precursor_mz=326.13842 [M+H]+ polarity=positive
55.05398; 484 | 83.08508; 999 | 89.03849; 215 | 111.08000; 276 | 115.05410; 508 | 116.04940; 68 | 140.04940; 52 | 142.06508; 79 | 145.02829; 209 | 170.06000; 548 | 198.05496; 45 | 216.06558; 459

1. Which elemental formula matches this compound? C19H19NO4
2. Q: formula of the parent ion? C19H20NO4+
3. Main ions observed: 216.06558 C12H10NO3+, 170.06000 C11H8NO+, 142.06508 C10H8N+, 140.04940 C10H6N+, 111.08000 C7H11O+, 89.03849 C7H5+, 83.08508 C6H11+, 55.05398 C4H7+
4. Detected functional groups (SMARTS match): ester; benzene ring; furan
5. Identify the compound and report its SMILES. O=C(OCc1cc(-c2cc3ccccc3o2)on1)C1CCCCC1
6. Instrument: Orbitrap ID-X, MSn scans merged into one pseudo-MS2
7. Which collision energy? stepped or merged NCE 15/20/40/60
